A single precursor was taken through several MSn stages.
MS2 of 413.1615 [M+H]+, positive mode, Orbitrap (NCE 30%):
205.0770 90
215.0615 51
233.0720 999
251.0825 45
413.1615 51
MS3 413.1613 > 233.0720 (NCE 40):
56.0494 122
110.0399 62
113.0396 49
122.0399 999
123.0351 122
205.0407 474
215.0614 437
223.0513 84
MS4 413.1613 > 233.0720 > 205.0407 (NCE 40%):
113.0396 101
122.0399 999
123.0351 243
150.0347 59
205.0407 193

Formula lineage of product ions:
C21H22FN4O4+ -(C9H12N2O2)-> C12H10FN2O2+ -(C2H4)-> C10H6FN2O2+
{"formula": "C21H21FN4O4", "smiles": "CCOc1cn(-c2ccc(F)cc2)nc1C(=O)N1CCN(C(=O)c2ccco2)CC1"}
